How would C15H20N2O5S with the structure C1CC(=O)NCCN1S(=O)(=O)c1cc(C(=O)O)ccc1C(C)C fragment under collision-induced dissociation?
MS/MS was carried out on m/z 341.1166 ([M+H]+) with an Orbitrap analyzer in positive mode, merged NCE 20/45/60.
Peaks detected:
strong (>30%): 91.0541 115.0542 209.0270 341.1162
medium (5-30%): 55.0178 116.0620 119.0857 131.0492 135.0264 145.0649 149.0058 153.0370 163.0214 166.0085 168.9958 211.0426
